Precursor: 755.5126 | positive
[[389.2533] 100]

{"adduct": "[2M+Na]+", "formula": "C19H34N4O3", "fragments": "389.2533 C19H34N4NaO3+", "instrument": "Bruker timsTOF Pro 2", "collision_energy": "40 eV", "ccs": "263.2"}
